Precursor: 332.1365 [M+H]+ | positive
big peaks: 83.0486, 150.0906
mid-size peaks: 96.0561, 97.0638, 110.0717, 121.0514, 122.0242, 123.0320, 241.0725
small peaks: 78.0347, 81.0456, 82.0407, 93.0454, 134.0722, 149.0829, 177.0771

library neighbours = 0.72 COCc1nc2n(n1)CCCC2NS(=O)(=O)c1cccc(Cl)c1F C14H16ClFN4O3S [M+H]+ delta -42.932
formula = C15H17N5O4
fragments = 241.0725 C12H9N4O2+, 149.0829 C7H9N4+, 122.0242 C6H4NO2+, 121.0514 C5H5N4+, 110.0717 C5H8N3+, 96.0561 C4H6N3+, 83.0486 C5H7O+, 82.0407 C3H4N3+
smiles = COCc1nc2n(n1)CCCC2NC(=O)c1ccc(C(=O)O)cn1
instrument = Bruker timsTOF Pro 2
collision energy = 60 eV
ccs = 179.7
